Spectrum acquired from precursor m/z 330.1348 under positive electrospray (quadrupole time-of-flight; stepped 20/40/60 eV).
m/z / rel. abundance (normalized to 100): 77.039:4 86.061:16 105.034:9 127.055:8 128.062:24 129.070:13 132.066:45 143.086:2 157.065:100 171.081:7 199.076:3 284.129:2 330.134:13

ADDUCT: [M+H]+
FORMULA: C18H19NO5
SMILES: O=C(O)C1CN(C(=O)CCc2ccc(-c3ccccc3)o2)CCO1
